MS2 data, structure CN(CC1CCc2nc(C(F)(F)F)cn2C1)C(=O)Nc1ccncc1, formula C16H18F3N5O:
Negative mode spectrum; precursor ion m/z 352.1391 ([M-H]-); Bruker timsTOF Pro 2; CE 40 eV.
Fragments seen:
93.046	153 "C5H5N2-"
129.028	130
142.035	28
148.026	557
161.033	44 "C6H4F3N2-"
189.064	199 "C8H8F3N2-"
203.081	43 "C9H10F3N2-"
232.107	999 "C10H13F3N3-"
CCS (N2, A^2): 185.0
